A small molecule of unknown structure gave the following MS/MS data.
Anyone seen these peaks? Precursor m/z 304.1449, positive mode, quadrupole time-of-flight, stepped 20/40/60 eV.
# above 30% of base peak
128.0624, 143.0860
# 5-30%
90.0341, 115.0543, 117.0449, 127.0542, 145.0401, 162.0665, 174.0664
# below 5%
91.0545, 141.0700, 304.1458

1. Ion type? [M+H]+
2. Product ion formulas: 143.0860 C11H11+; 128.0624 C10H8+; 117.0449 C7H5N2+
3. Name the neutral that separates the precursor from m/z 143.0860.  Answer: C8H7N3O
4. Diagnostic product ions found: 91.0545 = benzyl/tropylium
5. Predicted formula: C19H17N3O
6. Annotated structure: Cc1nc(C(=O)NC2C3CCc4ccccc4C32)ccc1C#N
